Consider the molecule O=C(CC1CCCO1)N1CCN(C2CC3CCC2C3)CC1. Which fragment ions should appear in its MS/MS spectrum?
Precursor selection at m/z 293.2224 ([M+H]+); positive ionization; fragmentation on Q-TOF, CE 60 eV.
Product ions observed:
≤ 5 %: 77.039, 79.054, 181.170
5–30 %: 71.049, 93.070
> 30 %: 67.055, 87.092, 95.086
